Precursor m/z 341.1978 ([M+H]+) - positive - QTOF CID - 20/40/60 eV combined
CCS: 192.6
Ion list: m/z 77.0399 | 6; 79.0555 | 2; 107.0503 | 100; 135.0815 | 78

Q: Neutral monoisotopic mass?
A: 340.1899
Q: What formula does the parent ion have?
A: C19H25N4O2+
Q: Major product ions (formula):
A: 135.0815 C9H11O+, 107.0503 C7H7O+, 77.0399 C6H5+
Q: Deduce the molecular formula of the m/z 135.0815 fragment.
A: C9H11O+
Q: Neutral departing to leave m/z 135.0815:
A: C10H14N4O
Q: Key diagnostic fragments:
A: 107.0503 = hydroxybenzyl; 77.0399 = phenyl
Q: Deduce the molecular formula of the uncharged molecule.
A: C19H24N4O2
Q: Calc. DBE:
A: 10
Q: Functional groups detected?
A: amide; tertiary amine; benzene ring; piperazine
Q: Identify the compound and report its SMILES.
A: CCOc1ccc(CN2CCN(C(=O)c3cnc(C)cn3)CC2)cc1
Q: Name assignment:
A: 2-{4-[(4-ethoxyphenyl)methyl]piperazine-1-carbonyl}-5-methylpyrazine
